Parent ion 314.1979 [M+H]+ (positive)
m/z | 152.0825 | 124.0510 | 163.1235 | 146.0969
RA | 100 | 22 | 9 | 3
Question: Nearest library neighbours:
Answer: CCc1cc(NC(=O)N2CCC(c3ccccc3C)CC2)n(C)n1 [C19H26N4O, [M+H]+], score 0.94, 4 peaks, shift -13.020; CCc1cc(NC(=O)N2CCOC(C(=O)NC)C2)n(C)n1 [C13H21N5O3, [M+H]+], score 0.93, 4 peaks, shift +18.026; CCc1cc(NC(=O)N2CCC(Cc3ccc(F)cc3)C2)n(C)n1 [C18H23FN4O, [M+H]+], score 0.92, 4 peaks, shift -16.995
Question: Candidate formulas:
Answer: C17H23N5O (+1.2 ppm), C9H27N7O3S (+3.2 ppm), C14H29F2NO2S (+6.1 ppm), C17H28FNOS (+9.8 ppm); 18 CHNOPSFCl formulas within 10 ppm
Question: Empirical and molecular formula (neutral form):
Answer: C17H23N5O
Question: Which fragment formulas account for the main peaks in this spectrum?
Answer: 163.1235 C10H15N2+, 152.0825 C7H10N3O+, 124.0510 C5H6N3O+
Question: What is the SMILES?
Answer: CCc1cc(NC(=O)N2CCC(c3ccncc3)CC2)n(C)n1
Question: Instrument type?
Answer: Bruker timsTOF Pro 2
Question: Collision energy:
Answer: 40 eV
Question: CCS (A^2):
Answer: 186.3
